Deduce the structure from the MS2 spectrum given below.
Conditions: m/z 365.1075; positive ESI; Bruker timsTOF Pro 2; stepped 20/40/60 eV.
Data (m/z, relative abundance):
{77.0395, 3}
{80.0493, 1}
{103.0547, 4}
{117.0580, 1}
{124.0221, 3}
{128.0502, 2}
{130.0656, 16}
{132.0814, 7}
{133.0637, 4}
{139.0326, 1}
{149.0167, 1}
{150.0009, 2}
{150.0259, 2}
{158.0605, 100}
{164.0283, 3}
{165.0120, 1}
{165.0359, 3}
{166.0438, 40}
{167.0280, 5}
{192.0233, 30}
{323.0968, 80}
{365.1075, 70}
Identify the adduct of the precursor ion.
[M+H]+
Assign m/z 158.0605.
C10H8NO+
Marker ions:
130.0656 = indolylmethyl (quinolinium), 77.0395 = phenyl
Predicted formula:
C19H16N4O2S
Hydrogen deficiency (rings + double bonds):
14
So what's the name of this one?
N-(2-acetamido-1,3-benzothiazol-6-yl)-1-methyl-1H-indole-3-carboxamide
Deduced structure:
CC(=O)Nc1nc2ccc(NC(=O)c3cn(C)c4ccccc34)cc2s1
